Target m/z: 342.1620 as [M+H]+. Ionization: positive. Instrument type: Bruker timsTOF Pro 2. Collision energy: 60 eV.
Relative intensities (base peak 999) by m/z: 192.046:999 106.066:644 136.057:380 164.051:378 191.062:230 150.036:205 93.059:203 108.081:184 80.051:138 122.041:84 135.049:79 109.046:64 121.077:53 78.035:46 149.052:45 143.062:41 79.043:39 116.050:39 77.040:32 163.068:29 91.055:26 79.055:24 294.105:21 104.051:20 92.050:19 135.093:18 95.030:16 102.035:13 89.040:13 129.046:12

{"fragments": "192.046 C10H7FNO2+; 191.062 C10H8FN2O+; 164.051 C9H7FNO+; 150.036 C8H5FNO+; 136.057 C8H7FN+", "diagnostic_ions": "109.046 = fluorobenzyl", "formula": "C19H20FN3O2", "groups": "amide, lactam, benzene ring, pyridine, aryl fluoride", "smiles": "C1(=O)CCc2cc(C(=O)N(CC)C(C)c3cccnc3)c(F)cc2N1"}
